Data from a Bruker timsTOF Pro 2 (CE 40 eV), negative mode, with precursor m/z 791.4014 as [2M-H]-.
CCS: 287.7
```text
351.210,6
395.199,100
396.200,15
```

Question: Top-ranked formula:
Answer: C23H28N2O4
Question: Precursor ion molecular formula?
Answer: C46H55N4O8-
Question: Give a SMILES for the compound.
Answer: CC1CN(Cc2ccc(C(=O)NC(Cc3ccccc3)C(=O)O)cc2)CC(C)O1
Question: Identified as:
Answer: (2R)-2-({4-[(2,6-dimethylmorpholin-4-yl)methyl]phenyl}formamido)-3-phenylpropanoic acid
